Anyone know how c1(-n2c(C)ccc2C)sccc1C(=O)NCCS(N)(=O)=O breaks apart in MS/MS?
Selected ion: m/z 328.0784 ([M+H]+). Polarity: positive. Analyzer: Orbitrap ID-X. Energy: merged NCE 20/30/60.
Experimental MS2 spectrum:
204.048 100
189.024 40
176.053 13
328.080 8
161.029 5
186.037 5
204.012 4
175.045 3
